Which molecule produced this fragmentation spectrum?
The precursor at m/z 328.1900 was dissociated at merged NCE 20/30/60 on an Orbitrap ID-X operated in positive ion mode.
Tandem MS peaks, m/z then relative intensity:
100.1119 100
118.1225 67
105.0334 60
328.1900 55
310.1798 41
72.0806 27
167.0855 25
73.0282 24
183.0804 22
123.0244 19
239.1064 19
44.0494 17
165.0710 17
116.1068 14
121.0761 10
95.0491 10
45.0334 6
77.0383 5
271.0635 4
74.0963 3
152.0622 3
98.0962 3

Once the [M+H]+ adduct is accounted for, M = 328.1900 - 1.0073 = 327.1827 Da.
Against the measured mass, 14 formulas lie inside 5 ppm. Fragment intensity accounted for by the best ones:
C14H26N5O2P +1.0 ppm, 74%
C20H25NO3 -2.2 ppm, 90%
C13H22FN7O2 +2.5 ppm, 77%
C11H27FN5O3P -2.5 ppm, 78%
C13H25N7OS -4.3 ppm, 73%
Most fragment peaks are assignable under C20H25NO3, so it is kept (-2.2 ppm, RDBE 9).
Can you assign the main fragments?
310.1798 C20H24NO2+, loss of water (H2O)
118.1225 C6H16NO+, loss of C14H10O2
105.0334 C7H5O+, loss of C13H21NO2
100.1119 C6H14N+, loss of C14H12O3
72.0806 C4H10N+, loss of C16H16O3
Assign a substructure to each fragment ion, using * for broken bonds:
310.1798 *C(C(=O)OCCN(CC)CC)(c1ccccc1)c1ccccc1
118.1225 *OCCN(CC)CC
100.1119 *CCN(CC)CC
72.0806 *N(CC)CC
Pretty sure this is Benactyzine, C20H25NO3, SMILES CCN(CC)CCOC(=O)C(O)(c1ccccc1)c1ccccc1.
Compound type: Benzenoids > Benzene and substituted derivatives > Diphenylmethanes
